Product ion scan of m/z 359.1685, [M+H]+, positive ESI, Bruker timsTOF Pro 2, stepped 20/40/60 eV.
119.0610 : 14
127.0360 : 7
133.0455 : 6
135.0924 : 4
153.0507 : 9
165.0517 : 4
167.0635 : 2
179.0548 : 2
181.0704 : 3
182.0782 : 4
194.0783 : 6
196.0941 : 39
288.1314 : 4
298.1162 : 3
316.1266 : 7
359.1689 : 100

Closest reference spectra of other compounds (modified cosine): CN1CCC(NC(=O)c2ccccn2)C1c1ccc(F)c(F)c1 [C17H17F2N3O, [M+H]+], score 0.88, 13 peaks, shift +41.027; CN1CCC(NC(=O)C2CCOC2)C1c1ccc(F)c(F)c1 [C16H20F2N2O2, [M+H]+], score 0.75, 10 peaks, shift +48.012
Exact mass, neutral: 358.1605
What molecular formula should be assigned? C19H20F2N4O
Unsaturation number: 11
Structure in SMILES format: CN1CCC(NC(=O)c2ccnc(C3CC3)n2)C1c1ccc(F)c(F)c1
